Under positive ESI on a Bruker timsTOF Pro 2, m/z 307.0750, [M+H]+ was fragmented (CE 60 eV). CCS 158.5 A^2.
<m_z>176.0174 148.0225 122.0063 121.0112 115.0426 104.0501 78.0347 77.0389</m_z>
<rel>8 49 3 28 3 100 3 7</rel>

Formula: C14H14N2O4S
Name: 4-[3-(1H-pyrrol-1-yl)thiophene-2-carbonyl]morpholine-2-carboxylic acid
Smiles: O=C(O)C1CN(C(=O)c2sccc2-n2cccc2)CCO1
